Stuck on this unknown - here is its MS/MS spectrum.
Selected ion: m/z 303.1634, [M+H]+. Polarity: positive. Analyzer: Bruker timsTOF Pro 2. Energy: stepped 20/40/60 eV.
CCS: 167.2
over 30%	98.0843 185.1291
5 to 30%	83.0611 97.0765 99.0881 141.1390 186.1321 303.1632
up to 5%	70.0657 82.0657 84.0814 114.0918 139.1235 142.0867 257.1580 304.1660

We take [M+H]+, so the intact neutral weighs 303.1634 - 1.0073 = 302.1561 Da.
Formula: C13H20F2N4O2, +2.3 ppm, RDBE 5 (one of 21 candidates at 10 ppm).
Diagnostic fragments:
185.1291 C9H17N2O2+, loss of C4H4F2N2
141.1390 C8H17N2+, loss of C5H4F2N2O2
98.0843 C5H10N2+, loss of C8H11F2N2O2
97.0765 C5H9N2+, loss of C8H12F2N2O2
83.0611 C4H7N2+, loss of C9H14F2N2O2
Answer: C13H20F2N4O2, CCC(C(=O)O)N1CCN(Cc2nccn2C(F)F)CC1
